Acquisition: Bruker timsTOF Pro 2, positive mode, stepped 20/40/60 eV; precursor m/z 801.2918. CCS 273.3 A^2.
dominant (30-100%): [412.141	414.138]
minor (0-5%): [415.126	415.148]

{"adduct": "[2M+Na]+", "formula": "C20H24ClN3O3"}
